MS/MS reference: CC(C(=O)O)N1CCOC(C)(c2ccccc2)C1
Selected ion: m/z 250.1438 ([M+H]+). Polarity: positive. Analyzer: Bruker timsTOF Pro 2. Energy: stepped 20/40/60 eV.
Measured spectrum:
MID (5-30%): 91.055, 115.055, 117.068, 130.067, 131.073
HIGH (above 30% of base peak): 146.097, 177.116, 250.144
CCS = 154.1
